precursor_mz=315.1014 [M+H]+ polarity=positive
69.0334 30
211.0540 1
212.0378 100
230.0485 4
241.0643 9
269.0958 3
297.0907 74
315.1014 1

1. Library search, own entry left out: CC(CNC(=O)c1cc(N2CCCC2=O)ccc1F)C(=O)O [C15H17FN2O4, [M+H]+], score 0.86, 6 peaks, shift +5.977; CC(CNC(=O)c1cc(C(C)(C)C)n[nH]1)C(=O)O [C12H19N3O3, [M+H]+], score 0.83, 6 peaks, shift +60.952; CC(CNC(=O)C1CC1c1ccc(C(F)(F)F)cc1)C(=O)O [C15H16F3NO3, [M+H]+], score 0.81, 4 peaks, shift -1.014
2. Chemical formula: C13H18N2O5S
3. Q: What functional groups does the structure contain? carboxylic acid; amide; sulfonamide; benzene ring
4. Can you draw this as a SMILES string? CC(CNC(=O)c1cccc(S(=O)(=O)N(C)C)c1)C(=O)O
5. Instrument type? Orbitrap ID-X
6. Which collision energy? 20% (normalized)
